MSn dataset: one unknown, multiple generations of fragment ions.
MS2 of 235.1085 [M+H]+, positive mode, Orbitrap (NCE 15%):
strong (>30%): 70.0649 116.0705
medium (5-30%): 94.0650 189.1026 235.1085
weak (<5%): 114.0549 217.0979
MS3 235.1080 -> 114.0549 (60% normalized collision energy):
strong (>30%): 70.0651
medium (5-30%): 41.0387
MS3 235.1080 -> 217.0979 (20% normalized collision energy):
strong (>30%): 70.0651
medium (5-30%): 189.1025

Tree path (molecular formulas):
C12H15N2O3+ -(C7H7NO)-> C5H8NO2+
C12H15N2O3+ -(H2O)-> C12H13N2O2+
Formula	C12H14N2O3
Smiles	C(=O)(O)C1CCCN1C(=O)Nc1ccccc1
Name	1-(Phenylcarbamoyl)proline
